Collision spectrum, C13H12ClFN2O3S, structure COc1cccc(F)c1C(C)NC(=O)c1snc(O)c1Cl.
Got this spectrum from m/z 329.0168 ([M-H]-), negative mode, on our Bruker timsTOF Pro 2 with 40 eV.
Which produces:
73.970   20, 90.940   30, 94.982   2, 97.970   2 C3NOS-, 104.943   8 C2ClNS-, 111.973   8,
132.939   100 C3ClNOS-, 137.036   7, 137.042   6 C8H6FO-, 147.964   7, 158.943   18 C4ClN2OS-, 202.033   3,
234.999   3
CCS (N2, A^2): 263.8
